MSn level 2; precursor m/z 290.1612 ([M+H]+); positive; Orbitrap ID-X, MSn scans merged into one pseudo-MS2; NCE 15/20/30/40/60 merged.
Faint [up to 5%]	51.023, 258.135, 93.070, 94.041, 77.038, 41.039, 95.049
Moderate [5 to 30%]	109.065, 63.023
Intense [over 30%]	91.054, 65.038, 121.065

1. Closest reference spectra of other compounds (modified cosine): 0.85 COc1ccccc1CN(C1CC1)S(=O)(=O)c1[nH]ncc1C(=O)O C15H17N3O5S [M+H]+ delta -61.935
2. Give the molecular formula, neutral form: C14H19N5O2
3. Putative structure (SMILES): COc1ccccc1Cn1cc(CNC(=O)N(C)C)nn1
